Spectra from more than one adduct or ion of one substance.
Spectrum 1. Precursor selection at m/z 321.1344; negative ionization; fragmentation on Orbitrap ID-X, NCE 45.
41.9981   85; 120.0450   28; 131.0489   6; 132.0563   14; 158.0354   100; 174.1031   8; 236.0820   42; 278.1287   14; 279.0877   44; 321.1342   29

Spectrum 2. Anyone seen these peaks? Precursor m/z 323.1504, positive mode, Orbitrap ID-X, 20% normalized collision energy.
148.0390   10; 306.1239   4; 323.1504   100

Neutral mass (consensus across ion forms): 322.1417 from 321.1344 as [M-H]-; 322.1431 from 323.1504 as [M+H]+
1. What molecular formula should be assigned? C18H18N4O2
2. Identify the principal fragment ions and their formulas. from the [M+H]+ precursor, 306.1239 C18H16N3O2+; 148.0390 C8H6NO2+
3. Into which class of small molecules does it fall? Organoheterocyclic compounds / Benzimidazoles
4. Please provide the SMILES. CCCn1c(NC(=O)c2cccc(C(N)=O)c2)nc2ccccc21
5. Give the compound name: Takinib
